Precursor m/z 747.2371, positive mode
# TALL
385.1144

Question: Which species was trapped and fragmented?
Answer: [2M+Na]+
Question: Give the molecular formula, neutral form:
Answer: C19H17F3N2O2
Question: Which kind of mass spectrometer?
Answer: Bruker timsTOF Pro 2
Question: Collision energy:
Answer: stepped 20/40/60 eV
Question: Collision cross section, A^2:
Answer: 259.1
